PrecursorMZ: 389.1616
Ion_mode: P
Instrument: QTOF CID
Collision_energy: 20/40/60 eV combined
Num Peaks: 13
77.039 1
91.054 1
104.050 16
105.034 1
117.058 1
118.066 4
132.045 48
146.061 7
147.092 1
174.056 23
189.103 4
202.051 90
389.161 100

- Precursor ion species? [M+H]+
- What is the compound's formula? C22H20N4O3
- Please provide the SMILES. O=C1CCC(=O)N1c1cccc(C(=O)Nc2cc(C)nn2-c2ccc(C)cc2)c1
- What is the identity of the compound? 3-(2,5-dioxopyrrolidin-1-yl)-N-[3-methyl-1-(4-methylphenyl)-1H-pyrazol-5-yl]benzamide
